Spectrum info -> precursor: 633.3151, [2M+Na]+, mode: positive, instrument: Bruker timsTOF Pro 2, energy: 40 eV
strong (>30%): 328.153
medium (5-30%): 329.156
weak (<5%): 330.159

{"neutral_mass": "305.1627", "formula": "C17H23NO4"}
